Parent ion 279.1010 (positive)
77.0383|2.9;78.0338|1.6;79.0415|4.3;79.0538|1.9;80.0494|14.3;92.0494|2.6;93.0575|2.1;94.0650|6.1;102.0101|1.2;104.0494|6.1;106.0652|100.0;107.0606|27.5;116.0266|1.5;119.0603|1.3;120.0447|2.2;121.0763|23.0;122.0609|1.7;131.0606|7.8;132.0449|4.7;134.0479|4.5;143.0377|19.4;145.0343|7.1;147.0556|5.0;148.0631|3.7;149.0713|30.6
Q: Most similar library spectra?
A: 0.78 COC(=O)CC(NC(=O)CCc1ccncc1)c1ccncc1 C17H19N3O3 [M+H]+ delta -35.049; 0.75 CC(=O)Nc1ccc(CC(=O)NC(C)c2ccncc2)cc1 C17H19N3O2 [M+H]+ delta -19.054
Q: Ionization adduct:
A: [M+H]+
Q: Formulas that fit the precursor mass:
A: C13H15ClN4O (+1.0 ppm), C7H17ClF2N4O3 (-7.2 ppm), C14H18N2S2 (+9.3 ppm); 33 CHNOPSFCl formulas within 10 ppm
Q: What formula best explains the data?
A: C13H15ClN4O
Q: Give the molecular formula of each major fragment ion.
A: 149.0713 C8H9N2O+, 143.0377 C6H8ClN2+, 121.0763 C7H9N2+, 107.0606 C6H7N2+, 80.0494 C5H6N+
Q: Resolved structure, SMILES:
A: Cc1nn(CC(=O)NCc2ccncc2)c(C)c1Cl
Q: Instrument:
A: Bruker timsTOF Pro 2
Q: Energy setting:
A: 40 eV
Q: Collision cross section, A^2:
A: 169.2
